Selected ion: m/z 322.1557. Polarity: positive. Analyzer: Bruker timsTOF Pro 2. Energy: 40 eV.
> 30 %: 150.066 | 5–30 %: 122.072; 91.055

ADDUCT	[M+H]+
FORMULA	C19H19N3O2
FRAGMENTS	150.066 C7H8N3O+; 122.072 C6H8N3+; 91.055 C7H7+
SMILES	O=C1CN(C(=O)CC2CC2Cc2ccccc2)c2ccncc2N1
